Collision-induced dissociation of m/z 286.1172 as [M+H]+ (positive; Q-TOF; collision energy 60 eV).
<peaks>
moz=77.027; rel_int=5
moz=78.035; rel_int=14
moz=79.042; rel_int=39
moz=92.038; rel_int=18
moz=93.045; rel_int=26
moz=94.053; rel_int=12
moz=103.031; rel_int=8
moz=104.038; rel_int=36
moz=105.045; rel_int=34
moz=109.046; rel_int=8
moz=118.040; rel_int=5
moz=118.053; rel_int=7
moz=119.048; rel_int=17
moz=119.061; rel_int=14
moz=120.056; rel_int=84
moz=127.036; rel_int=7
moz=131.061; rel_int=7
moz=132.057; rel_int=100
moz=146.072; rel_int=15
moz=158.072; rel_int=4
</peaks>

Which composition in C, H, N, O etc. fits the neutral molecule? C13H14F3N3O
Functional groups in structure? alcohol, nitrile, pyridine, trifluoromethyl
What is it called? 4-[4-hydroxy-4-(trifluoromethyl)azepan-1-yl]pyridine-3-carbonitrile
Top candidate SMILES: c1cncc(C#N)c1N1CCCC(O)(C(F)(F)F)CC1
